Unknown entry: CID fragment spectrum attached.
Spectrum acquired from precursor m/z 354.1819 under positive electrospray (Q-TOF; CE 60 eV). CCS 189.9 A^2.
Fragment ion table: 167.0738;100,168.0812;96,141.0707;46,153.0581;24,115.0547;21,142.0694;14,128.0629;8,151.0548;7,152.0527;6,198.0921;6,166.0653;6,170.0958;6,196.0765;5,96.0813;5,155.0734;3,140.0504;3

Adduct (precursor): [M+H]+. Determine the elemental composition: C20H23N3O3. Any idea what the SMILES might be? Cc1cccc(-c2cncc(C(=O)N3CCCC(O)(CC(N)=O)C3)c2)c1.
